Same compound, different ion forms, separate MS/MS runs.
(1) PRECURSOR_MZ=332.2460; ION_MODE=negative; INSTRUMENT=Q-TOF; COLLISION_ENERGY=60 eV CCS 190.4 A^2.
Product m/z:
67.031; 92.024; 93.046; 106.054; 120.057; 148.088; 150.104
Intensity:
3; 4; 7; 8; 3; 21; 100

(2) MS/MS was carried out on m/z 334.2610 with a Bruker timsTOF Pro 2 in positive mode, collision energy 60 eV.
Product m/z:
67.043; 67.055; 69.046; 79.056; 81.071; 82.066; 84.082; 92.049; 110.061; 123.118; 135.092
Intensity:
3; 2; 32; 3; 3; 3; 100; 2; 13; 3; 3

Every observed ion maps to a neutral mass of 333.2533 from 332.2460 as [M-H]-, 333.2537 from 334.2610 as [M+H]+.
FORMULA	C18H31N5O
FRAGMENTS	from the [M-H]- precursor, 150.104 C8H12N3-, 148.088 C8H10N3-, 106.054 C6H6N2-, 93.046 C5H5N2-, 92.024 C4H2N3-
NAME	2-(1H-imidazol-2-yl)-N-(2,2,6,6-tetramethylpiperidin-4-yl)piperidine-1-carboxamide
SMILES	CC1(C)CC(NC(=O)N2CCCCC2c2ncc[nH]2)CC(C)(C)N1
